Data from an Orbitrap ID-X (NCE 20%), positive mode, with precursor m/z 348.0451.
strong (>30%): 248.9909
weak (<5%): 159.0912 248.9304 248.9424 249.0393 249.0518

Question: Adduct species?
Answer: [M+H]+
Question: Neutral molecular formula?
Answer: C14H14BrN5O
Question: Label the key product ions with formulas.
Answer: 248.9909 C12H10BrO+
Question: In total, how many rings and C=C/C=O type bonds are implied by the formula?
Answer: 10
Question: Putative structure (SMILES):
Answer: Cn1nnnc1NCc1ccc(-c2ccc(Br)c(C)c2)o1
